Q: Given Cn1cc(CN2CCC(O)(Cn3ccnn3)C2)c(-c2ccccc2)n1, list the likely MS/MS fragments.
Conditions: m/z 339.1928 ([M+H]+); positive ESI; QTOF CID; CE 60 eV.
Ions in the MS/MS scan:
77.0394  0.165 "C6H5+"
91.0548  0.047
103.0549  0.593
104.0501  0.036
115.0550  0.414
116.0522  0.269
117.0702  0.089
127.0552  0.329
130.0659  1.000
140.0502  0.112 "C10H6N+"
142.0660  0.053 "C10H8N+"
143.0735  0.144
144.0815  0.326
153.0586  0.037 "C11H7N+"
154.0659  0.241 "C11H8N+"
155.0608  0.199 "C10H7N2+"
156.0687  0.196 "C10H8N2+"
169.0768  0.031 "C11H9N2+"
170.0844  0.049 "C11H10N2+"
171.0924  0.422 "C11H11N2+"
CCS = 178.4
